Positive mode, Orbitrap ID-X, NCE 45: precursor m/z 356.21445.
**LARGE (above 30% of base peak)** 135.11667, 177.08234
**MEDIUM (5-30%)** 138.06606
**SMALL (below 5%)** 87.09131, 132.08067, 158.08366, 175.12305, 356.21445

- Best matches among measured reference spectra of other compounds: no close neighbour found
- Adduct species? [M+H]+
- Mass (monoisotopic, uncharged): 355.2060
- Determine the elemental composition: C21H26FN3O
- Main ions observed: 177.08234 C10H10FN2+, 135.11667 C10H15+
- Count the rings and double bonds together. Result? 10
- Enter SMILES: Cn1c(CCNC(=O)C23CC4CC(CC(C4)C2)C3)nc2ccc(F)cc21
